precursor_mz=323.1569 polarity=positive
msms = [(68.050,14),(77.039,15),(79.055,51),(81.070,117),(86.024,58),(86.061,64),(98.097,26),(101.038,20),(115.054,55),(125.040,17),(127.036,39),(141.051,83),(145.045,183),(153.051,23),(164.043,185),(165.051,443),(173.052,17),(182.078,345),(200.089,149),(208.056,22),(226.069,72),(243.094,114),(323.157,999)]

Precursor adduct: [M+H]+. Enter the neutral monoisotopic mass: 322.1493. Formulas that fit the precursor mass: C17H20F2N2O2 (+1.1 ppm), C12H21ClF2N6 (+3.7 ppm), C10H17F3N8O (+5.8 ppm); 38 CHNOPSFCl formulas within 10 ppm. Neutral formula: C17H20F2N2O2. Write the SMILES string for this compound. O=C(NC1CC=CCC1)N1CC(O)CC1c1ccc(F)c(F)c1. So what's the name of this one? N-(cyclohex-3-en-1-yl)-2-(3,4-difluorophenyl)-4-hydroxypyrrolidine-1-carboxamide. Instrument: Bruker timsTOF Pro 2. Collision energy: 20/40/60 eV combined. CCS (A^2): 172.9.
